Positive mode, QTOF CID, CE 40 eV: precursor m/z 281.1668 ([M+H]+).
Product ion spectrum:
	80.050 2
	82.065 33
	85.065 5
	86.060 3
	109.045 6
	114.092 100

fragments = 114.092 C6H12NO+, 109.045 C7H6F+, 82.065 C5H8N+
diagnostic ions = 109.045 = fluorobenzyl
formula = C15H21FN2O2
groups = amide; methoxy; secondary amine; benzene ring; pyrrolidine; aryl fluoride
smiles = Fc1ccccc1CN(C)C(=O)C1(COC)CCCN1
